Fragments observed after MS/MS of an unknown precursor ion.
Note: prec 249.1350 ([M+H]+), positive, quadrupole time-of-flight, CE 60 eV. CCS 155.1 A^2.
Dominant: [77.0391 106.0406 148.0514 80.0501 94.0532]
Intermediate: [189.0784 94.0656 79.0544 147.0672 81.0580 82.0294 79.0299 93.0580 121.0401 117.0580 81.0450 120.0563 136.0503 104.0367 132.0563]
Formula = C12H16N4O2
Smiles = C1CC2(N)CN(C(=O)c3cc(OC)ncn3)CC12
